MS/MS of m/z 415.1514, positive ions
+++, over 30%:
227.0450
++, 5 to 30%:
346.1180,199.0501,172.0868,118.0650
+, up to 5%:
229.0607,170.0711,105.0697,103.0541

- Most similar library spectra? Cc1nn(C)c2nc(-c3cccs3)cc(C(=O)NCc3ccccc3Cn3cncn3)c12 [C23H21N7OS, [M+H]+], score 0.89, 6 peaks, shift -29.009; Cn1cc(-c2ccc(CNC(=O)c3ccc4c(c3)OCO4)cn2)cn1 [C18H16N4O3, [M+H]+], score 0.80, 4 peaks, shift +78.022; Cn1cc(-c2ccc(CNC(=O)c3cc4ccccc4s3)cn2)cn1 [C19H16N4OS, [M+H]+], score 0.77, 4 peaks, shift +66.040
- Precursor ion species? [M+H]+
- Neutral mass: 414.1440
- Which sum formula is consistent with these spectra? C22H18N6O3
- Any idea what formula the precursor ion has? C22H19N6O3+
- Structure, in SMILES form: Cc1noc2nc(-c3ccco3)cc(C(=O)NCc3ccccc3Cn3cncn3)c12
- Instrument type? Orbitrap ID-X
- CE: 30% (normalized)
